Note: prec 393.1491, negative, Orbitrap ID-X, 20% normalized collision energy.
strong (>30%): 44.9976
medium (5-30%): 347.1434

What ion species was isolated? [M+HCOO]-. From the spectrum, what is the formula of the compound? C18H24N2O3S. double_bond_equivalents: 8. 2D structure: Cc1noc(C)c1CCC(=O)NCC1(c2ccsc2)CCOCC1.
